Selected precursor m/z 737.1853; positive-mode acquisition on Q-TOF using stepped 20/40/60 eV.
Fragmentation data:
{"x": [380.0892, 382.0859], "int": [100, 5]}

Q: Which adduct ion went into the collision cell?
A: [2M+Na]+
Q: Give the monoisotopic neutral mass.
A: 357.0993
Q: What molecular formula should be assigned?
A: C17H16ClN5O2
